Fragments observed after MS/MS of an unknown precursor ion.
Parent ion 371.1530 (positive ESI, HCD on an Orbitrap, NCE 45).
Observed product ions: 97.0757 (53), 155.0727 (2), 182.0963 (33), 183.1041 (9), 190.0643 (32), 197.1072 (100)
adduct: [M+H]+
formula: C19H22N4O2S
smiles: Cc1cnn(C)c1S(=O)(=O)N(C)C(C)c1cccc(-c2ccncc2)c1
